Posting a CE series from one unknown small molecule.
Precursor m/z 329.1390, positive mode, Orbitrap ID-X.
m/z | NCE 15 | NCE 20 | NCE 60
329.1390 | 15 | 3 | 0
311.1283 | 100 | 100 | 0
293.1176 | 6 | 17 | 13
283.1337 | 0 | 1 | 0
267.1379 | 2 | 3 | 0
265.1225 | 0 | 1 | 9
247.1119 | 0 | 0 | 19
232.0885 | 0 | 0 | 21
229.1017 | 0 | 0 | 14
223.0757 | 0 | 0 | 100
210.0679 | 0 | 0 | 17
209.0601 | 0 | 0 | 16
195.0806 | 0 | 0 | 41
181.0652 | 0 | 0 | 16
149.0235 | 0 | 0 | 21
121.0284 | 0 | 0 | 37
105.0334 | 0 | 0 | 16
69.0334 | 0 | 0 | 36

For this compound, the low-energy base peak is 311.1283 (C19H19O4+) and the high-energy base peak is 223.0757 (C15H11O2+).
Adduct: [M+H]+
Formula: C19H20O5
Smiles: C12=C(C(=O)CC(C)C1)C1C(=O)c3cccc(O)c3C(O)C1(O)CC2
Name: Panglimycin C
